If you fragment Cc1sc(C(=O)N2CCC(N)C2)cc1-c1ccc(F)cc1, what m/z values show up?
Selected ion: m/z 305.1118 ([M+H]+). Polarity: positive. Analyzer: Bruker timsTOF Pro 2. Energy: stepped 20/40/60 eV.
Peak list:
Product m/z	219.029	147.061	305.113	146.053	127.055	133.045	191.033
I(rel)	1000	282	150	68	39	24	21
ion	C12H8FOS+	-	C16H18FN2OS+	-	-	-	C11H8FS+
Collision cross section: 174.2
